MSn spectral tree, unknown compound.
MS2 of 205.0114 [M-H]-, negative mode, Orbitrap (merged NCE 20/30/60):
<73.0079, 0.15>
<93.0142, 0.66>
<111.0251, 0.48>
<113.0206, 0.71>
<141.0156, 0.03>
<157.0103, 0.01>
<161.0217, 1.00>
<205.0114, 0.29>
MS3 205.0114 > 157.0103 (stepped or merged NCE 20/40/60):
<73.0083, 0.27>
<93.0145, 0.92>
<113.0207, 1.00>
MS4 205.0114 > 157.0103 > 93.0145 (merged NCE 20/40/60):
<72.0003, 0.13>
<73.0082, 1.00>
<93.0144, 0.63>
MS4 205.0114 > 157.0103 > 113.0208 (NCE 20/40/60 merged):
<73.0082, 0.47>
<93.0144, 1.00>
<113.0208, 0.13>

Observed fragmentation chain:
C8H4F3O3- -(CHFO)-> C7H3F2O2- -(CHFO2)-> C6H2F-
C8H4F3O3- -(CHFO)-> C7H3F2O2- -(CO2)-> C6H3F2-
Elemental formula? C8H5F3O3. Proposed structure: O=C(O)c1cc(F)cc(OC(F)F)c1. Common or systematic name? 3-(difluoromethoxy)-5-fluorobenzoic acid.
